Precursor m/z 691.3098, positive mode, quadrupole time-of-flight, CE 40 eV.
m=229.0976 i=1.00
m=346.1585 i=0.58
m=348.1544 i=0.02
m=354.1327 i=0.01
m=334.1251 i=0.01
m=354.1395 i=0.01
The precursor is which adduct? [2M+H]+
Molecular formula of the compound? C18H23N3O2S
Top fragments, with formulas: 346.1585 C18H24N3O2S+, 229.0976 C13H13N2O2+
Double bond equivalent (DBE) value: 9
Tentative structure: O=C(c1ccc2c(c1)[nH]c(=O)n2C1CCCC1)N1CCCSCC1
